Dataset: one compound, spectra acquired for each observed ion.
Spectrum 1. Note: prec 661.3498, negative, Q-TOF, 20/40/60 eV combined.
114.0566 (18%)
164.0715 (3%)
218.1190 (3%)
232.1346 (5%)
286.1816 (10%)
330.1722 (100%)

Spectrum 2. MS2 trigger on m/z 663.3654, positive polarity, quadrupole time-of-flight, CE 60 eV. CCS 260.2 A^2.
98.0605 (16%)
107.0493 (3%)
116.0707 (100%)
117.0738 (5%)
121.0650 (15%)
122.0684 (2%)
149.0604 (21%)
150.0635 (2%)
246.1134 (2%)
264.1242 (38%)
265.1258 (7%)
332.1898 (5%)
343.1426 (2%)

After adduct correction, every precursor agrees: 331.1785 from 661.3498 as [2M-H]-; 331.1791 from 663.3654 as [2M+H]+.
State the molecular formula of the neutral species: C19H25NO4. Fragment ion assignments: from the [2M-H]- precursor, 330.1722 C19H24NO4-; 286.1816 C18H24NO2-; 232.1346 C14H18NO2-; 164.0715 C9H10NO2-; 114.0566 C5H8NO2-. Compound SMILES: C1C(C(=O)O)CCN1C(=O)CCc1cccc(OC2CCCC2)c1.
